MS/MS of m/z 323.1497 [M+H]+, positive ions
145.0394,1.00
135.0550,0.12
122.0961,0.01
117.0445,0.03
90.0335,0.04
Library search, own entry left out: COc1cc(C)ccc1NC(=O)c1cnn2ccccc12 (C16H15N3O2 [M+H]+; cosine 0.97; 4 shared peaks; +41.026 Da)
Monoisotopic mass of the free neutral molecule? 322.1430
Which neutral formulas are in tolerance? C18H18N4O2 (-1.7 ppm), C9H20FN8O2P (-2.1 ppm), C11H15FN10O (+3.1 ppm), C15H27FO2S2 (-3.8 ppm), C11H18N10S (-3.8 ppm); 20 CHNOPSFCl formulas within 5 ppm
Deduce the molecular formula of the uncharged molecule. C18H18N4O2
2D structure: Cc1cccc(C)c1NC(=O)CNC(=O)c1ccc2[nH]ncc2c1
Instrument: Orbitrap ID-X
Which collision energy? NCE 60
